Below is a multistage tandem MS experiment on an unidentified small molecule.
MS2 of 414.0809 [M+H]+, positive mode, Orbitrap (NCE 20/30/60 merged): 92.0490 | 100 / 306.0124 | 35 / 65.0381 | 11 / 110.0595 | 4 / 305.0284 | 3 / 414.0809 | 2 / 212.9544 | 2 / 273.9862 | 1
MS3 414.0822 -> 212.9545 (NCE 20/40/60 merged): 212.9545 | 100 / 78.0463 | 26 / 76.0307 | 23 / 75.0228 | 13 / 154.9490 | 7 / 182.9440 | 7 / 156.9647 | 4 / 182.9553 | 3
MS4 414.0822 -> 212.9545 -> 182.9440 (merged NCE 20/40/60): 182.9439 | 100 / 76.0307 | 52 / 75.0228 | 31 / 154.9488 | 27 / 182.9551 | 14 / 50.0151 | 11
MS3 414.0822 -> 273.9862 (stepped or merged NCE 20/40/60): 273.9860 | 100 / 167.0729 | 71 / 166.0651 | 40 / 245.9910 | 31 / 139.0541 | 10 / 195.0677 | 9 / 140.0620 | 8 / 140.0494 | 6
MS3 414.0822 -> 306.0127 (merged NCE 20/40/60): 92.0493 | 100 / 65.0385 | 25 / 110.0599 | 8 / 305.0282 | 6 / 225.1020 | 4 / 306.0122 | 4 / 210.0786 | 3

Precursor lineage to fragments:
C20H21BrN3O2+ -(C12H15N3)-> C8H6BrO2+ -(CH2O)-> C7H4BrO+
C20H21BrN3O2+ -(C7H12N2O)-> C13H9BrNO+
C20H21BrN3O2+ -(C6H8N2)-> C14H13BrNO2+
Formula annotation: C20H20BrN3O2
Canonical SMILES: COc1cc(CNCc2ccccn2)cc(Br)c1OCc1cccnc1
